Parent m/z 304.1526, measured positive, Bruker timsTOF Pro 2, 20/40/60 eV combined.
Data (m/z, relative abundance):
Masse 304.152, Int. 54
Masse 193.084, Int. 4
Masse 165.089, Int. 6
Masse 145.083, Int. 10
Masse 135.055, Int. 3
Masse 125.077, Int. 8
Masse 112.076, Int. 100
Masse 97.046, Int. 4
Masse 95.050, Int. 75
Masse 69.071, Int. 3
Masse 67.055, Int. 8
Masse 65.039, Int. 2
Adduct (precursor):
[M+H-CH3OH]+
Identify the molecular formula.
C16H24F3NO3
Putative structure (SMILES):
COC(=O)C1CCCC1NC(=O)CC1CCC(C(F)(F)F)CC1
